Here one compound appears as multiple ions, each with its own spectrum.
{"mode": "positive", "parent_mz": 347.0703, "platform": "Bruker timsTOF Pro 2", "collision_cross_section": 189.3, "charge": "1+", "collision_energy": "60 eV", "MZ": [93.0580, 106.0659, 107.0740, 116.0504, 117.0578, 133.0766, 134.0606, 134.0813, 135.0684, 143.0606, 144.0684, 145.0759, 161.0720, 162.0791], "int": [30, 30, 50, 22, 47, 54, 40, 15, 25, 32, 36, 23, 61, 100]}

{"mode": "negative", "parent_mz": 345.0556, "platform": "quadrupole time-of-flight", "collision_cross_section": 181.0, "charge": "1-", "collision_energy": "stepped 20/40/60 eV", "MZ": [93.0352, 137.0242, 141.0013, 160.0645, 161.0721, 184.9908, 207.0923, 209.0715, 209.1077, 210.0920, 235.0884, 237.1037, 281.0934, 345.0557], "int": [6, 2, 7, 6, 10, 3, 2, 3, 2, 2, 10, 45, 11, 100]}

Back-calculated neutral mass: 346.0630 from 347.0703 as [M+H]+, 346.0629 from 345.0556 as [M-H]-.
- Elemental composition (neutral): C16H14N2O5S
- For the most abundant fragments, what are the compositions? from the [M+H]+ precursor, 162.0791 C9H10N2O+, 161.0720 C9H9N2O+, 133.0766 C8H9N2+, 117.0578 C8H7N+, 107.0740 C7H9N+
- Identify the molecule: 4-[(2-oxo-1,2,3,4-tetrahydroquinolin-6-yl)sulfamoyl]benzoic acid
- Structure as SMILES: c1cc(S(=O)(=O)Nc2ccc3c(c2)CCC(=O)N3)ccc1C(=O)O
